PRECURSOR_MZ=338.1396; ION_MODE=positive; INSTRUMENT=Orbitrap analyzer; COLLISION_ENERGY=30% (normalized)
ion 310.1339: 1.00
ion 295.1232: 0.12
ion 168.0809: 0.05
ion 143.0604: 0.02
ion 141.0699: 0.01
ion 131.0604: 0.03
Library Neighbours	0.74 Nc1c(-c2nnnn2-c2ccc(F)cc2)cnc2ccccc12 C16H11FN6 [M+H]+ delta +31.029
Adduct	[M+H]+
Neutral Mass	337.1327
Candidate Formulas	C21H15N5 (-1.3 ppm), C18H16FN5O (-4.6 ppm), C12H23N3O6S (+4.6 ppm), C12H24ClN5O2S (-4.7 ppm); 28 CHNOPSFCl formulas within 5 ppm
Formula	C21H15N5
Rdbe	17
Smiles	c1ccc(-c2ccc(-n3nnnc3-c3c[nH]c4ccccc34)cc2)cc1
